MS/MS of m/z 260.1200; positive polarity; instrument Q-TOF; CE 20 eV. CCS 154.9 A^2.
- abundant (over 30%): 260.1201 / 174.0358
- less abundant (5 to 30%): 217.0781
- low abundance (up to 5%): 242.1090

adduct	[M+H]+
candidate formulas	C6H16ClF2N7 (+1.3 ppm), C14H14FN3O (+2.4 ppm), C9H14F5N3 (+7.5 ppm), C9H20F2NO3P (-8.3 ppm), C9H17N5O2S (+9.4 ppm); 15 CHNOPSFCl formulas within 10 ppm
formula	C14H14FN3O
precursor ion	C14H15FN3O+
fragments	217.0781 C12H10FN2O+; 174.0358 C10H5FNO+
groups	amide; secondary amine; benzene ring; pyridine; piperazine; aryl fluoride
smiles	O=C(c1cc(F)cc2cccnc12)N1CCNCC1
